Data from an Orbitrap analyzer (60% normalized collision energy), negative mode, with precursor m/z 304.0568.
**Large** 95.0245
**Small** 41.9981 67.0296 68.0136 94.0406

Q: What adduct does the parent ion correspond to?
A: [M-H]-
Q: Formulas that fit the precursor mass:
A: C8H12ClN7O4 (+0.5 ppm), C9H15F4N3S2 (-0.9 ppm), C11H13F2N3O3S (-1.6 ppm), C9H7F4N7O (-2.4 ppm), C9H13ClFN7S (+4.9 ppm); 26 CHNOPSFCl formulas within 5 ppm
Q: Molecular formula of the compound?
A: C11H13F2N3O3S
Q: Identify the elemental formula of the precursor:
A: C11H12F2N3O3S-
Q: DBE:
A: 6
Q: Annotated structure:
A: FC1(F)CCC(C(=O)NS(=O)(=O)c2cnccn2)CC1
